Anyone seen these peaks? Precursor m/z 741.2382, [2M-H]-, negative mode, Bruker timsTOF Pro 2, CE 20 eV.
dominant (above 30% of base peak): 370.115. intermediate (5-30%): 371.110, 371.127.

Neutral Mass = 371.1230
Formula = C17H17N5O5
